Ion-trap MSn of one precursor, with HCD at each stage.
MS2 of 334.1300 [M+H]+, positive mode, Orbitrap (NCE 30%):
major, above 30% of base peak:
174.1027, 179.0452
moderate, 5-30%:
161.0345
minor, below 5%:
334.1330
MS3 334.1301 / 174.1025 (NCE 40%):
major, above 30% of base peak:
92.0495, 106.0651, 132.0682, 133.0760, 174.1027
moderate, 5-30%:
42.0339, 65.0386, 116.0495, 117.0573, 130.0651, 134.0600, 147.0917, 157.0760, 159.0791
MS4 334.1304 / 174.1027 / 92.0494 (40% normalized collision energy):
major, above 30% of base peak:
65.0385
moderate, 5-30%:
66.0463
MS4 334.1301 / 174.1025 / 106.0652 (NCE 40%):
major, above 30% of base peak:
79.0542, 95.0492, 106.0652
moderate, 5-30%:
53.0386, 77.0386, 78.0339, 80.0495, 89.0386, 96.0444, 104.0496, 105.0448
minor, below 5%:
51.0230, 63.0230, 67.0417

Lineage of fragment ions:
C18H16N5O2+, minus C8H4N2O2 gives C10H12N3+, minus C4H6N2 gives C6H6N+
- Neutral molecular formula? C18H15N5O2
- Structure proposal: Cc1ccn(-c2cccc(NC(=O)c3cc(-c4ccoc4)n[nH]3)c2)n1
